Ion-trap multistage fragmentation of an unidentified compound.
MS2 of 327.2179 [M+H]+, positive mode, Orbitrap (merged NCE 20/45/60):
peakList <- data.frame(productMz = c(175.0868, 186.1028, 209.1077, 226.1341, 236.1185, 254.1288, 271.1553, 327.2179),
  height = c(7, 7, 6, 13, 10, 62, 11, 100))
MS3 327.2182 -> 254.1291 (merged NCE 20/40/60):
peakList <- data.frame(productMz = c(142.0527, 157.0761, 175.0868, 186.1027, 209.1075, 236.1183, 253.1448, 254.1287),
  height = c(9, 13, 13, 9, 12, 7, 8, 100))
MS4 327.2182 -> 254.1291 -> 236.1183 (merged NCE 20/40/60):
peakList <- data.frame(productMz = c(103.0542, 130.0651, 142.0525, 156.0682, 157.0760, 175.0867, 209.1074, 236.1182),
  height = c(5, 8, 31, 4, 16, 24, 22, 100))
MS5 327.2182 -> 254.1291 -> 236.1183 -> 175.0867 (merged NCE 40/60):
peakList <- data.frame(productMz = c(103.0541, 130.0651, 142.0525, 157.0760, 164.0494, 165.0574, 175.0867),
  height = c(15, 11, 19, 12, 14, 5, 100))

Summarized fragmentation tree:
C19H27N4O+ -(C4H11N)-> C15H16N3O+ -(H2O)-> C15H14N3+
formula	C19H26N4O
smiles	Cc1cc(C)c2ccc(N3CCC(C(=O)NC(C)(C)C)C3)nc2n1
